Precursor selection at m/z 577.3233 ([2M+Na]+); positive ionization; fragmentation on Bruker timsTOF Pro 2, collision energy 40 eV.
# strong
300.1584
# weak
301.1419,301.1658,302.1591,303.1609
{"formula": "C16H23NO3", "rdbe": "6"}
